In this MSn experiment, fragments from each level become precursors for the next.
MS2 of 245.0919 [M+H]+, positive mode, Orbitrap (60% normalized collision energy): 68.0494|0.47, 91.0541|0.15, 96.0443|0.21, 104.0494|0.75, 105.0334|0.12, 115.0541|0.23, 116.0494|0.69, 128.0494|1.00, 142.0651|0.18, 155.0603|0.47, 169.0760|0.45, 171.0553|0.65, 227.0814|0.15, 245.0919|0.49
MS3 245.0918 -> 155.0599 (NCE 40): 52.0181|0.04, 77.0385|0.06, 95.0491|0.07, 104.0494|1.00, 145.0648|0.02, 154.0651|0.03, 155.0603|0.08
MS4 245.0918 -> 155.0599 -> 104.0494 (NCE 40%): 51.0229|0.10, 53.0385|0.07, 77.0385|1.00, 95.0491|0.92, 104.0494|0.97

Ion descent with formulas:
C13H13N2O3+ -(C3H6O3)-> C10H7N2+ -(C3HN)-> C7H6N+
Formula: C13H12N2O3
Smiles: O=C(O)c1nc(-c2ccccc2)n2c1COCC2
